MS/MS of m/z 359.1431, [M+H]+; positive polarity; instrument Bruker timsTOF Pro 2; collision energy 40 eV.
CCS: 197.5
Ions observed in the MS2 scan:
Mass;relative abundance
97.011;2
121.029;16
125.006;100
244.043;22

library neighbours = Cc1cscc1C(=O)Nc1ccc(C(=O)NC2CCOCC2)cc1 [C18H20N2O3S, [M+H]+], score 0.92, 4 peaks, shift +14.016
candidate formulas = C19H22N2O3S (+2.0 ppm), C12H22F3N4O3P (-6.5 ppm), C15H24ClN4O2P (+9.2 ppm); 91 CHNOPSFCl formulas within 10 ppm
formula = C19H22N2O3S
fragments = 244.043 C13H10NO2S+, 125.006 C6H5OS+
smiles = Cc1cc(C(=O)Nc2ccc(C(=O)N(C)C3CCOCC3)cc2)cs1
name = 5-methyl-N-{4-[methyl(oxan-4-yl)carbamoyl]phenyl}thiophene-3-carboxamide
